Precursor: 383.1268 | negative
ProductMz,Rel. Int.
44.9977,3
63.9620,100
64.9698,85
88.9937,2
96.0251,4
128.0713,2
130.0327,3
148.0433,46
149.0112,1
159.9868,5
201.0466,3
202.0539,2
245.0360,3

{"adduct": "[M+HCOO]-", "formula": "C16H22N2O4S", "fragments": "148.0433 C5H10NO2S-, 130.0327 C5H8NOS-, 64.9698 HO2S-, 63.9620 O2S-", "instrument": "Orbitrap ID-X", "collision_energy": "NCE 60%"}
